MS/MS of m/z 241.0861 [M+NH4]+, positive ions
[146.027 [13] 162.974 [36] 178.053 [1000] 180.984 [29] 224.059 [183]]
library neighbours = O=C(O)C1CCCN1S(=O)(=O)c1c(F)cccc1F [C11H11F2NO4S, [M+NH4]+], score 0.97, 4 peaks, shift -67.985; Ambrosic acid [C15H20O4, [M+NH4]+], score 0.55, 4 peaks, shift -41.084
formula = C7H13NO5S
smiles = COC1CC(C(=O)O)N(S(C)(=O)=O)C1
instrument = Orbitrap ID-X
collision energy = NCE 15%
